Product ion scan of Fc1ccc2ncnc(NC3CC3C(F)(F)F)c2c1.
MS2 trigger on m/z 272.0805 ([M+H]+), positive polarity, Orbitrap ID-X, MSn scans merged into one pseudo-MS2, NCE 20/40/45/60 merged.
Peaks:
m/z 66.0338 (0.06) | 136.0432 (0.08) | 147.0353 (0.15) C8H4FN2+ | 148.0432 (0.08) C8H5FN2+ | 149.0510 (0.09) C8H6FN2+ | 158.0400 (0.09) | 162.0590 (0.05) | 167.0417 (0.07) | 175.0667 (0.17) C10H8FN2+ | 185.0510 (0.13) C11H6FN2+ | 187.0666 (0.23) C11H8FN2+ | 188.0619 (0.12) C10H7FN3+ | 204.0494 (0.05) | 205.0572 (0.31) | 212.0619 (0.31) C12H7FN3+ | 225.0635 (0.33) | 232.0682 (0.75) C12H8F2N3+ | 245.0698 (0.09) | 252.0743 (0.12) C12H9F3N3+ | 272.0804 (1.00) C12H10F4N3+.
